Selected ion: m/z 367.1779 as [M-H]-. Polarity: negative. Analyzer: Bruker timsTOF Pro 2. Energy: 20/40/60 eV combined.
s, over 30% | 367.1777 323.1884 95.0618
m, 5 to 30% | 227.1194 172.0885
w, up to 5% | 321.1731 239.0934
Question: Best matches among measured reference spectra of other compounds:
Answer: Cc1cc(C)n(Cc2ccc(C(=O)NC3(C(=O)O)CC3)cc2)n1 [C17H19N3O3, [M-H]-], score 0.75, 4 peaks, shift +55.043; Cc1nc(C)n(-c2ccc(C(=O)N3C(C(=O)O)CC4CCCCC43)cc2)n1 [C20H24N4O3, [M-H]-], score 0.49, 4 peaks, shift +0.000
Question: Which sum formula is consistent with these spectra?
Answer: C20H24N4O3
Question: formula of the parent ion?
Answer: C20H23N4O3-
Question: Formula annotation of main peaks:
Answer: 323.1884 C19H23N4O-; 172.0885 C10H10N3-; 95.0618 C5H7N2-
Question: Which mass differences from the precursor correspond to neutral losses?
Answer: CO2 (carbon dioxide) to 323.1884
Question: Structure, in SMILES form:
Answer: Cc1cc(C)n(-c2ccc(C(=O)N3C(C(=O)O)CC4CCCCC43)cn2)n1
